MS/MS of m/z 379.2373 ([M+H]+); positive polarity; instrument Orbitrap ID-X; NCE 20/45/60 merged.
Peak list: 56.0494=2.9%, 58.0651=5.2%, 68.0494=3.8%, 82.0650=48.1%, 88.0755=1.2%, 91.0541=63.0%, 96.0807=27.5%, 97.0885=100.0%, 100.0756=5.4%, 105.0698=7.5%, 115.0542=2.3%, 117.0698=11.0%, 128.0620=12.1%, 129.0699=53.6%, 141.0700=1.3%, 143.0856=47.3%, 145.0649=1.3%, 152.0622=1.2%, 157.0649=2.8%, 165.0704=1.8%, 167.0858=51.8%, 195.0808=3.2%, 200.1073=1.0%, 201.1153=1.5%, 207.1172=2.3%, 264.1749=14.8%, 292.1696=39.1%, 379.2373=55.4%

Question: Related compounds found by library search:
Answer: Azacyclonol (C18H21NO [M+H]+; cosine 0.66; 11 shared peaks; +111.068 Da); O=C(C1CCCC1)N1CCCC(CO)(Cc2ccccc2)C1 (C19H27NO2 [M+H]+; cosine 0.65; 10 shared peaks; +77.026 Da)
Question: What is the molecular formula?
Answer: C24H30N2O2
Question: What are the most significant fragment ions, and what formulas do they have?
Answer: 167.0858 C13H11+, 97.0885 C6H11N+, 91.0541 C7H7+
Question: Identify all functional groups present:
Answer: lactam, tertiary amine, benzene ring, morpholine
Question: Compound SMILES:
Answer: CCN1CC(CCN2CCOCC2)C(c2ccccc2)(c2ccccc2)C1=O
Question: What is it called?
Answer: doxapram
